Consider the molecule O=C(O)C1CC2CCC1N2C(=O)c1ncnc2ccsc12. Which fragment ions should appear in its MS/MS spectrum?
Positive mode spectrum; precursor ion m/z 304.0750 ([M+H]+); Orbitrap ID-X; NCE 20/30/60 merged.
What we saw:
68.0492 : 0.16 [C4H6N+]
79.0540 : 0.44 [C6H7+]
95.0488 : 0.11 [C6H7O+]
107.0490 : 0.16 [C7H7O+]
135.0009 : 1.00 [C6H3N2S+]
163.0321 : 0.05
180.0227 : 0.95 [C7H6N3OS+]
181.0067 : 0.14
191.0271 : 0.05
258.0695 : 0.04 [C13H12N3OS+]
286.0646 : 0.14 [C14H12N3O2S+]
304.0751 : 0.74 [C14H14N3O3S+]
